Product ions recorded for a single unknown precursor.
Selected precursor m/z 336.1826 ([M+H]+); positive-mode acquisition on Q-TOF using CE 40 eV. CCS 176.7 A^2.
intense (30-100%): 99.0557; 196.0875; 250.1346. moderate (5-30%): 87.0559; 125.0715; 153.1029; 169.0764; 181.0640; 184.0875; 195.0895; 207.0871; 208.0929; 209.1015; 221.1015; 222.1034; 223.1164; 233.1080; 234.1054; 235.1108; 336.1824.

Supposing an [M+H]+ ion, M works out to 336.1826 - 1.0073 = 335.1753 Da.
Searched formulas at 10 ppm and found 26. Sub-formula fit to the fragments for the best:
C19H21N5O +2.1 ppm, 88%
C11H25N7O3S +4.1 ppm, 83%
C13H26ClN5O3 +8.7 ppm, 56%
The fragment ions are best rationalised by C19H21N5O (delta +2.1 ppm, RDBE 12).
Annotated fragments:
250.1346 C16H16N3+, loss of C3H6N2O
222.1034 C14H12N3+, loss of C5H10N2O
196.0875 C12H10N3+, loss of C7H12N2O
153.1029 C8H13N2O+, loss of C11H9N3
99.0557 C4H7N2O+, loss of C15H15N3
Identified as C(#N)c1cnc2c(C)cccc2c1N1CCCC(N2CCNC2=O)C1 (molecular formula C19H21N5O).
